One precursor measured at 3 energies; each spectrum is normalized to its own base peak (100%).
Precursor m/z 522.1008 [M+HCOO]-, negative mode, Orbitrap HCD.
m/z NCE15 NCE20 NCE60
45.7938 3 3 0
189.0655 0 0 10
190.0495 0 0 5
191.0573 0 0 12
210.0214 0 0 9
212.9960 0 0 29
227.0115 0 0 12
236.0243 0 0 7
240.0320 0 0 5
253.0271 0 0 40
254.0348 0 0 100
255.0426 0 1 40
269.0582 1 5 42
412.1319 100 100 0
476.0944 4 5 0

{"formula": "C21H23N3O6S2", "smiles": "COc1ccc(N2C(=O)C(C)CS2(=O)=O)cc1S(=O)(=O)NCCc1c[nH]c2ccccc12"}
